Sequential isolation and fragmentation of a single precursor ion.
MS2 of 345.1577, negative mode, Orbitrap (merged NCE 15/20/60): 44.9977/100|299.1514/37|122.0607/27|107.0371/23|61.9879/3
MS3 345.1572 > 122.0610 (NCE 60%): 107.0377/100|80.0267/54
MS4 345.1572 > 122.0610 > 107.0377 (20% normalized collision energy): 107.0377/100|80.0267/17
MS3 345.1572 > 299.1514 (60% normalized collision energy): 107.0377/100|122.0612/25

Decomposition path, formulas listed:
C17H21N4O4- -(C10H13N3O3)-> C7H8NO- -(CH3)-> C6H5NO-
C17H21N4O4- -(CH2O2)-> C16H19N4O2-
1. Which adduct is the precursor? [M+HCOO]-
2. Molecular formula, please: C16H20N4O2
3. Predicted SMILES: COc1cccc(NC(=O)NC2CCCc3nn(C)cc32)c1
